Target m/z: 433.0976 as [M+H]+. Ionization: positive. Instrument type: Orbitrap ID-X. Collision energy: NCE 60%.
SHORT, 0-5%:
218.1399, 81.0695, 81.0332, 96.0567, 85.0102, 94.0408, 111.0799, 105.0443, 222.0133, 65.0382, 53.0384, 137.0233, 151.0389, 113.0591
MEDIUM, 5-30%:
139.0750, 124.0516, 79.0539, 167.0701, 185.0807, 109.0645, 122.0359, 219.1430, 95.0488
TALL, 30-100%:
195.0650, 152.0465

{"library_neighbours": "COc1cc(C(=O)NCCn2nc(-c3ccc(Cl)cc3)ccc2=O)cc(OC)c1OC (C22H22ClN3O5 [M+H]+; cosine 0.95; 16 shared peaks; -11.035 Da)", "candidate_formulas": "C16H21ClF4N2O3S (+1.3 ppm), C22H22ClFN2S2 (+1.5 ppm), C12H17FN10O3S2 (-1.7 ppm), C21H21ClN2O4S (-1.7 ppm), C14H23ClF6N2S2 (+1.8 ppm); 150 CHNOPSFCl formulas within 5 ppm", "formula": "C21H21ClN2O4S", "groups": "amide, methoxy, benzene ring, thiazole, aryl chloride", "smiles": "COc1cc(C(=O)NCCc2csc(-c3ccc(Cl)cc3)n2)cc(OC)c1OC"}
